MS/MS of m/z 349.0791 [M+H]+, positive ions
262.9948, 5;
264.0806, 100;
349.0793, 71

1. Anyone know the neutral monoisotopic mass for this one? 348.0715
2. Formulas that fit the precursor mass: C15H16N4O2S2 (+1.0 ppm), C13H21N2O3PS2 (-3.7 ppm), C11H13F5N2O5 (-7.6 ppm); 119 CHNOPSFCl formulas within 10 ppm
3. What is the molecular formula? C15H16N4O2S2
4. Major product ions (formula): 264.0806 C12H14N3O2S+
5. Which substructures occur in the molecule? tertiary amine; nitrile; sulfonamide; benzene ring; piperazine; thiazole
6. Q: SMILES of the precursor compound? C1CN(Cc2nccs2)CCN1S(=O)(=O)c1ccccc1C#N
7. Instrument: Bruker timsTOF Pro 2
8. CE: 20 eV
9. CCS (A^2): 176.9
